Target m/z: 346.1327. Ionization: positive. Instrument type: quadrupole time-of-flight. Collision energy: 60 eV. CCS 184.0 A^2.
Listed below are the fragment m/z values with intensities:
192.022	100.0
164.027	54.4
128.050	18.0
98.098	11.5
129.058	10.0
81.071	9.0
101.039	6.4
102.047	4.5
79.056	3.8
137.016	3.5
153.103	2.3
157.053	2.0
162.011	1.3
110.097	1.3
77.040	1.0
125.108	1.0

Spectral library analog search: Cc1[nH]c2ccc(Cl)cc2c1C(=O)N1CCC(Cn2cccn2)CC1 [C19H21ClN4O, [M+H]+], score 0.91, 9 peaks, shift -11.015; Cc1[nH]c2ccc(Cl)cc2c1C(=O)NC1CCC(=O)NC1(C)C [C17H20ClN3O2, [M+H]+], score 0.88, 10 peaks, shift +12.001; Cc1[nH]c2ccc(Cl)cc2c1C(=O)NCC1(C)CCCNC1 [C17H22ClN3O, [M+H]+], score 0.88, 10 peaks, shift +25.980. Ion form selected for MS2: [M+H]+. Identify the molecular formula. C18H20ClN3O2. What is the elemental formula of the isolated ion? C18H21ClN3O2+. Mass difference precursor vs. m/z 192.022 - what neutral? C8H14N2O. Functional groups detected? amide; lactam; benzene ring; indole; piperazine; aryl chloride. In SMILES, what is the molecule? Cc1[nH]c2ccc(Cl)cc2c1C(=O)N1CC(=O)NC2CCCCC21.
